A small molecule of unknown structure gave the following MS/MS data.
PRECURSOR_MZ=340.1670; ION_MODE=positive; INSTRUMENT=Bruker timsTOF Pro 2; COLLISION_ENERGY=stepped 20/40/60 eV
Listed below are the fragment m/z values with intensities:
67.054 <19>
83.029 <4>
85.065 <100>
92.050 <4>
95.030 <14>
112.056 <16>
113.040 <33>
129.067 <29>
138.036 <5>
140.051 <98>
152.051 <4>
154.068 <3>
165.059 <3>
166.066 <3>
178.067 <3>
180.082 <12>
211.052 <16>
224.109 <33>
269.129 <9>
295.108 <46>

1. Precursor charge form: [M+H]+
2. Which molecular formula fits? C16H22FN3O4
3. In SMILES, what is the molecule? CCNC(=O)NC(=O)CNc1cc(F)ccc1OCC1CCCO1
